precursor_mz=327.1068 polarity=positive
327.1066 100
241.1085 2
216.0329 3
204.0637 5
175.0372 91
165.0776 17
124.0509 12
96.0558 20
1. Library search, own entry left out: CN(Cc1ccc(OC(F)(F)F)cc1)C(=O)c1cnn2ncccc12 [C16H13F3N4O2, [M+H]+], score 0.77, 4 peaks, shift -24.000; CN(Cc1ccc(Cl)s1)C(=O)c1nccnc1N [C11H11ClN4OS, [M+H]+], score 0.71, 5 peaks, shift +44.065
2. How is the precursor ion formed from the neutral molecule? [M+H]+
3. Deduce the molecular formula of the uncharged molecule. C14H13F3N4O2
4. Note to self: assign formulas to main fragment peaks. 204.0637 C9H9F3NO+; 175.0372 C8H6F3O+; 165.0776 C7H9N4O+; 124.0509 C5H6N3O+; 96.0558 C4H6N3+
5. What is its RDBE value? 9
6. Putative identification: 3-amino-N-methyl-N-{[4-(trifluoromethoxy)phenyl]methyl}pyrazine-2-carboxamide
7. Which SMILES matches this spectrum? CN(Cc1ccc(OC(F)(F)F)cc1)C(=O)c1nccnc1N
8. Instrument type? Bruker timsTOF Pro 2
9. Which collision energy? 20 eV
10. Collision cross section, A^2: 164.4
